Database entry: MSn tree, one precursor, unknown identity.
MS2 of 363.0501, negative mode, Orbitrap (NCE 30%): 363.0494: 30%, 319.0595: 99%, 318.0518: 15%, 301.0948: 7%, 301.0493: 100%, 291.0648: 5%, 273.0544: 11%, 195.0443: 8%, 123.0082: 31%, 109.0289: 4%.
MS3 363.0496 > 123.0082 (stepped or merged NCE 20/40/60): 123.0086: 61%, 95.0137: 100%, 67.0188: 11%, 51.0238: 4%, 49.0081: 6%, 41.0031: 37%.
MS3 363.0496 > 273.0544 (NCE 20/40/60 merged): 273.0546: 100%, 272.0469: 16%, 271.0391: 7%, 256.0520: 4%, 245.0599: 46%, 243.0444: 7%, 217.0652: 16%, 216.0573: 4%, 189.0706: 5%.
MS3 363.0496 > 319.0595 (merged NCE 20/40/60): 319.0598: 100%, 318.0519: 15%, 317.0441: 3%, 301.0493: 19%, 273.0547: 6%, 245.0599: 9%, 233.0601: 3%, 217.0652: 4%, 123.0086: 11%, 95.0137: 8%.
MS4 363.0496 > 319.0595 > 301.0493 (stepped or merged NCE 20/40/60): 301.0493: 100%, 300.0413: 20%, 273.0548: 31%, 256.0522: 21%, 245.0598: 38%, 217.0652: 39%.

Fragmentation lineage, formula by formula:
C20H11O7- -(C14H8O4)-> C6H3O3-
C20H11O7- -(C2H2O4)-> C18H9O3-
C20H11O7- -(CO2)-> C19H11O5- -(H2O)-> C19H9O4-
Adduct: [M-H]-
Formula: C20H12O7
Class: Benzopyrans / 1-benzopyrans
Smiles: O=C1OC2(c3ccccc31)c1ccc(O)c(O)c1Oc1c2ccc(O)c1O
Name: Gallein
